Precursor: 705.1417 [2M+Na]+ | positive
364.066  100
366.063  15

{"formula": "C15H19NO4S2", "precursor_ion": "C30H38N2NaO8S4+", "instrument": "Bruker timsTOF Pro 2", "collision_energy": "40 eV", "ccs": "257.3"}
